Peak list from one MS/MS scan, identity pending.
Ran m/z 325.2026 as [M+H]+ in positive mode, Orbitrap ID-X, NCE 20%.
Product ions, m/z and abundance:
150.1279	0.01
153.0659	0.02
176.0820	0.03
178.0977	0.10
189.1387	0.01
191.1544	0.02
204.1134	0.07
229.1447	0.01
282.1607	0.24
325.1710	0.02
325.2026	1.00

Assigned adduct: [M+H]+. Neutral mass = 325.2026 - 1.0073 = 324.1953 Da.
Candidates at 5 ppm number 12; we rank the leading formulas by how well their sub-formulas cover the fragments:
C19H24N4O +1.0 ppm, 95%
C11H26ClFN8 +0.1 ppm, 66%
C16H25FN4O2 -2.6 ppm, 52%
C9H22F2N10O +2.2 ppm, 25%
C17H29N2O2P -4.1 ppm, 14%
The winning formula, C19H24N4O, shows a +1.0 ppm deviation and RDBE 10.
Peak-by-peak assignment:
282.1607 C17H20N3O+, loss of C2H5N
204.1134 C11H14N3O+, loss of C8H11N
178.0977 C9H12N3O+, loss of C10H13N
176.0820 C9H10N3O+, loss of C10H15N
Best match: 1-(3-CYCLOPROPYL-1H-PYRAZOLE-5-CARBONYL)-4-(2,3-DIMETHYLPHENYL)PIPERAZINE (C19H24N4O), SMILES Cc1cccc(N2CCN(C(=O)c3cc(C4CC4)[nH]n3)CC2)c1C
Be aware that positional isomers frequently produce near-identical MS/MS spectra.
